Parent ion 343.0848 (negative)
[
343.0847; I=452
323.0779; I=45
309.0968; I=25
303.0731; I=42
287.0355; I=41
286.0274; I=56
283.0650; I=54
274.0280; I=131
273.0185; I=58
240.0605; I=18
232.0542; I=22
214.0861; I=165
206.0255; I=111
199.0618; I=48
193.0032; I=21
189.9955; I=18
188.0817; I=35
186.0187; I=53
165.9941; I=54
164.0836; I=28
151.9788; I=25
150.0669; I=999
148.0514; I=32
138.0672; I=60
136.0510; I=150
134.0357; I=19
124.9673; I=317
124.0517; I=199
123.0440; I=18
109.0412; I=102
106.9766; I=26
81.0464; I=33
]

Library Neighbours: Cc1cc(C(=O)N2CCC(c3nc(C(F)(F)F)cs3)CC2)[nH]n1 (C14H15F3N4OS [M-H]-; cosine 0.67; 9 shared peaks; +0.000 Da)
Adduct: [M-H]-
Neutral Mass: 344.0919
Formula: C14H15F3N4OS
Fragments: 286.0274 C11H7F3N3OS-, 283.0650 C14H11N4OS-, 206.0255 C8H7F3NS-, 150.0669 C7H8N3O-, 138.0672 C6H8N3O-, 136.0510 C6H6N3O-, 124.0517 C5H6N3O-, 109.0412 C5H5N2O-
Smiles: Cc1nc(O)cc(N2CCC(c3nc(C(F)(F)F)cs3)CC2)n1
Instrument: Bruker timsTOF Pro 2
Collision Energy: 40 eV
Ccs: 184.2
